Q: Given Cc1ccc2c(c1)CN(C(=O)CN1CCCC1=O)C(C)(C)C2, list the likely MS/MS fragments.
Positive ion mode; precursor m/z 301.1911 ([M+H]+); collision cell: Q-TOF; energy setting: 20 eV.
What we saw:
peaks = [
    (98.060, 0.231, "C5H8NO+"),
    (126.055, 0.364, "C6H8NO2+"),
    (159.117, 1.000, "C12H15+"),
    (176.144, 0.262, "C12H18N+"),
    (301.191, 0.109, "C18H25N2O2+")
]
CCS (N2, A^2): 173.0
